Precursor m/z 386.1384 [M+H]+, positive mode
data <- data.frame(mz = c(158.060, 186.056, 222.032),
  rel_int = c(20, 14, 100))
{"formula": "C19H20ClN5O2", "precursor_ion": "C19H21ClN5O2+", "fragments": "222.032 C11H9ClNO2+, 186.056 C11H8NO2+, 158.060 C10H8NO+", "smiles": "O=C(c1ccc(Cl)c(N2CCCC2=O)c1)N1CCN(c2cnccn2)CC1", "instrument": "Bruker timsTOF Pro 2", "collision_energy": "40 eV", "ccs": "181.4"}
